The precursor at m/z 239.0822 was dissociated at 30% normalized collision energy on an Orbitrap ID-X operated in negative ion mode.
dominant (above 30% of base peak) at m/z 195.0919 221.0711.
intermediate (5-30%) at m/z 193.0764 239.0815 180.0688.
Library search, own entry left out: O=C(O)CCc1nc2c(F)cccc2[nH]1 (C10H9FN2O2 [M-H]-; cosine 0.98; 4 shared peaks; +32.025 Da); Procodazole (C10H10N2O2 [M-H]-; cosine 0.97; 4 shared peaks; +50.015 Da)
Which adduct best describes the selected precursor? [M-H]-
Proposed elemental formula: C14H12N2O2
What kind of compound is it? Alkaloids and derivatives > Harmala alkaloids
Assign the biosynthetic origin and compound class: Alkaloids > Tryptophan alkaloids
Compound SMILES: O=C(O)CCc1nccc2c1[nH]c1ccccc12
Which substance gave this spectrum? 3-(9H-pyrido(3,4-b)indol-1-yl)propanoic acid
